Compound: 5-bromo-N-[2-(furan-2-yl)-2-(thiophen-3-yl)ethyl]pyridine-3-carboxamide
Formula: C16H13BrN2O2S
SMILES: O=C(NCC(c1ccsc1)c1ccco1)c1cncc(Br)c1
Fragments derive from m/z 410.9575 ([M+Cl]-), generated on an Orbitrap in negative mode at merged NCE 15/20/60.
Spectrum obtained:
[78.9183, 95] = Br-
[135.0268, 80] = C8H7S-
[374.9799, 100] = C16H12BrN2O2S-
